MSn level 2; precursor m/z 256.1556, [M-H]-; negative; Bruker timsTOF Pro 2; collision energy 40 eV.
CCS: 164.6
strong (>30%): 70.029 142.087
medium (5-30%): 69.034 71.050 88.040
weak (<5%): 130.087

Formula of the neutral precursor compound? C13H23NO4. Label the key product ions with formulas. 142.087 C7H12NO2-; 88.040 C3H6NO2-; 70.029 C3H4NO-. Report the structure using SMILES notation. CCC(C)(CC(=O)O)NC(=O)C(C)OCC1CC1.
